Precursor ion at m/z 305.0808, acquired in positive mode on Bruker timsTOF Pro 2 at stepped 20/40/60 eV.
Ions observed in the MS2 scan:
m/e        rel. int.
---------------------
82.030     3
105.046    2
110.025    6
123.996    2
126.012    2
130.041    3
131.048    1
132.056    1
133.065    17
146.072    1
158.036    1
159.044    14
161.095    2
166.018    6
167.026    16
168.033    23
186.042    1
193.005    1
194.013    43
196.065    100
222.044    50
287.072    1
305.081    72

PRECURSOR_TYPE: [M+H]+
Q: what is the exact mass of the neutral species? 304.0727
Deduce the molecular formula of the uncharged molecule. C14H13ClN4O2
Top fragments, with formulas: 222.044 C10H9ClN3O+; 196.065 C9H11ClN3+; 194.013 C8H5ClN3O+
Structure, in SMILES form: CCn1c(NC(=O)Cc2ccon2)nc2cc(Cl)ccc21
